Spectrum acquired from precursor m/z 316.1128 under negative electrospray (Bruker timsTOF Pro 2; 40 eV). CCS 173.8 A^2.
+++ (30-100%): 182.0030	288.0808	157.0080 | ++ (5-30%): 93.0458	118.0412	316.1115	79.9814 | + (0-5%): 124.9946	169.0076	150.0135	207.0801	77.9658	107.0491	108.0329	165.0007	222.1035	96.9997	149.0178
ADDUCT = [M-H]-
FORMULA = C16H19N3O2S
PRECURSOR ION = C16H18N3O2S-
SMILES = NS(=O)(=O)c1cccnc1NCC1(c2ccccc2)CCC1
